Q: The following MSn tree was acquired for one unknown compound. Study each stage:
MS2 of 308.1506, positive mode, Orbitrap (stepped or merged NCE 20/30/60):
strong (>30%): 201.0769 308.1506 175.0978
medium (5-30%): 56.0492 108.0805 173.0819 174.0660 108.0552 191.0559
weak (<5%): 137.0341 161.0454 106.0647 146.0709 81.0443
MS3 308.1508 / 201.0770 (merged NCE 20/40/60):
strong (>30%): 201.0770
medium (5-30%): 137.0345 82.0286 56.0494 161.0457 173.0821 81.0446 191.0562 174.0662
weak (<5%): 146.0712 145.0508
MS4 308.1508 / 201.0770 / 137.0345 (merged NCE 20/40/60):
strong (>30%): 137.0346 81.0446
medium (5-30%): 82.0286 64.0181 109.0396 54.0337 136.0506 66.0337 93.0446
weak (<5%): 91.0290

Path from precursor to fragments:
C17H18N5O+, minus C7H9N gives C10H9N4O+
{"adduct": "[M+H]+", "formula": "C17H17N5O", "smiles": "Cc1ccc(NC(=O)Nc2cccn3nc(C4CC4)nc23)cc1", "name": "3-{2-CYCLOPROPYL-[1,2,4]TRIAZOLO[1,5-A]PYRIDIN-8-YL}-1-(4-METHYLPHENYL)UREA"}
